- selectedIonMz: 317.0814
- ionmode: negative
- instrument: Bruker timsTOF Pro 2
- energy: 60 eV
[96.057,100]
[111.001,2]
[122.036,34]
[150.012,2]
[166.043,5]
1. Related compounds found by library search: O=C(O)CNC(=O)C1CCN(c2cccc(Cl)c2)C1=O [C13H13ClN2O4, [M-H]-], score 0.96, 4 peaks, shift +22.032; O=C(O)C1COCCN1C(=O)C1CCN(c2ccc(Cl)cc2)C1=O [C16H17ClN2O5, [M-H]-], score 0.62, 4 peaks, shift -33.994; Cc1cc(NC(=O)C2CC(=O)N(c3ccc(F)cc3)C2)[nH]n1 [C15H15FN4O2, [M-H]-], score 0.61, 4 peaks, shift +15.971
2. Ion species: [M-H]-
3. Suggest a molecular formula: C15H15ClN4O2
4. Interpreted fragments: 166.043 C9H9ClN-, 122.036 C5H4N3O-, 96.057 C4H6N3-
5. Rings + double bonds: 10
6. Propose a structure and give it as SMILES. Cc1cc(NC(=O)C2CCN(c3ccc(Cl)cc3)C2=O)[nH]n1
